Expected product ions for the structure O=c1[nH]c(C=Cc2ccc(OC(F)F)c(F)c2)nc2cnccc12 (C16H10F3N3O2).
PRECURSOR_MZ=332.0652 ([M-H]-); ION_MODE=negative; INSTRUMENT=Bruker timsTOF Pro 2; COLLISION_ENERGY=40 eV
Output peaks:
strong (>30%): 244.0517 264.0578 265.0655 280.0528 281.0609 312.0598 332.0656
medium (5-30%): 221.0520
